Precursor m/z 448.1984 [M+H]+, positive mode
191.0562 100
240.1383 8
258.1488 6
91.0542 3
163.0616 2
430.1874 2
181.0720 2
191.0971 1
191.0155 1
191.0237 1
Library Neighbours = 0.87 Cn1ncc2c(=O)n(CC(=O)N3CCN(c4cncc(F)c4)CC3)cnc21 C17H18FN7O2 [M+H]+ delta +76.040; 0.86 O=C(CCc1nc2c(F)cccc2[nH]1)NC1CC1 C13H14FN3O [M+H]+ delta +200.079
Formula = C24H25N5O4
Diagnostic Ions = 91.0542 = benzyl/tropylium
Smiles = COc1cccc(C(O)CN(Cc2ccccc2)C(=O)Cn2cnc3c(cnn3C)c2=O)c1
Instrument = Orbitrap ID-X
Collision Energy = 20% (normalized)
